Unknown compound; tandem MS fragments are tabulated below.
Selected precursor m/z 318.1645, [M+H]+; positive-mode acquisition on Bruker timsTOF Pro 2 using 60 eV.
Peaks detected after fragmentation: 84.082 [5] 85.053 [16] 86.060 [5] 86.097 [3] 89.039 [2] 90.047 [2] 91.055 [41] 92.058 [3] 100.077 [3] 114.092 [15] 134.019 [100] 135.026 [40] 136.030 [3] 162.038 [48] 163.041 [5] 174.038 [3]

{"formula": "C17H23N3OS", "smiles": "CCN1CCOC(CNCc2nc(-c3ccccc3)cs2)C1"}
